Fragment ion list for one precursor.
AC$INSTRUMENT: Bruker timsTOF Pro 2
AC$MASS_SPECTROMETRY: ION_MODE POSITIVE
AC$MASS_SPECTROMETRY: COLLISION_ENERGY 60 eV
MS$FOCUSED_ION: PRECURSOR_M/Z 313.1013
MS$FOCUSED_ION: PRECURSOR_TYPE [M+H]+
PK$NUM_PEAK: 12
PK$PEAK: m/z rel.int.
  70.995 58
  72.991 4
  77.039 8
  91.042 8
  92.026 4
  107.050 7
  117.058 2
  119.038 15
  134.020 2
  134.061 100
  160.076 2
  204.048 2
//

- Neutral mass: 312.0932
- Assign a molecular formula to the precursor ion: C17H17N2O2S+
- Which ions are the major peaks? 107.050 C7H7O+; 91.042 C6H5N+; 77.039 C6H5+
- What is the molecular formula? C17H16N2O2S
- Suggested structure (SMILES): COc1cccc(-c2nc(COc3ccc(C)cn3)cs2)c1
